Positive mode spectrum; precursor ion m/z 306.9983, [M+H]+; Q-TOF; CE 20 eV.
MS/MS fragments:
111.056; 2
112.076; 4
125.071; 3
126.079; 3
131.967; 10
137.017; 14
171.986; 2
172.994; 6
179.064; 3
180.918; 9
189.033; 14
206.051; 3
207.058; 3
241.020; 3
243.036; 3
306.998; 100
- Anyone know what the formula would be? C10H11ClN2O3S2
- SMILES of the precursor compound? CC(C)c1cc(NS(=O)(=O)c2ccc(Cl)s2)no1
